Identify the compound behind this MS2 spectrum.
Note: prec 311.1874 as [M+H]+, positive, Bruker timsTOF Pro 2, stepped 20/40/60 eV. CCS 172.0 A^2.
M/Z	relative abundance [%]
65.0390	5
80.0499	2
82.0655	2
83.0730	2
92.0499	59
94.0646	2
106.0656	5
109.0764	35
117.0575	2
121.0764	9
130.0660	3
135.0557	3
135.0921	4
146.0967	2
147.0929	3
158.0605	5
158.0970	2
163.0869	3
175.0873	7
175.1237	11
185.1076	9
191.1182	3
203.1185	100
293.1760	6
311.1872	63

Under [M+H]+, neutral M equals 311.1874 - 1.0073 = 310.1801 Da.
At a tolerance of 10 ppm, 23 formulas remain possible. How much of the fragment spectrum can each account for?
C15H23FN4O2 -1.2 ppm, 92%
C18H22N4O +2.5 ppm, 98%
C16H27N2O2P -2.9 ppm, 91%
C15H26N4OS -8.4 ppm, 91%
Fragment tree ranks C18H22N4O first (+2.5 ppm, RDBE 10).
Given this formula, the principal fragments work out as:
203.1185 C12H15N2O+, loss of C6H8N2
185.1076 C12H13N2+, loss of C6H10N2O
175.1237 C11H15N2+, loss of C7H8N2O
175.0873 C10H11N2O+, loss of C8H12N2
121.0764 C7H9N2+, loss of C11H14N2O
109.0764 C6H9N2+, loss of C12H14N2O
92.0499 C6H6N+, loss of C12H17N3O
Formula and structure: C18H22N4O; Cc1cccc(NC(=O)C2CCCN(Cc3ccccn3)C2)n1
